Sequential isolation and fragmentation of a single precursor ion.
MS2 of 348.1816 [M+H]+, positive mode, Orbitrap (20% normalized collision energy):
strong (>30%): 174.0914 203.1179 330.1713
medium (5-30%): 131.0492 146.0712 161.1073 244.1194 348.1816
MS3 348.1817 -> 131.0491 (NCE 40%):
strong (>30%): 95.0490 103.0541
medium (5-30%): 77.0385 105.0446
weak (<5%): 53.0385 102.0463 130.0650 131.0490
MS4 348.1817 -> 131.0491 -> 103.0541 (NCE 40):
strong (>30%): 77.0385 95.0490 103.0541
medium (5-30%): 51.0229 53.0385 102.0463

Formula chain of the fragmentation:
C20H22N5O+ -(C11H15N5)-> C9H7O+ -(CO)-> C8H7+
1. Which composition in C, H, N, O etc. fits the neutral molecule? C20H21N5O
2. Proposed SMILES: O=C1CC(c2ccccc2)N(Cc2ncnn2-c2ccccc2)CCN1
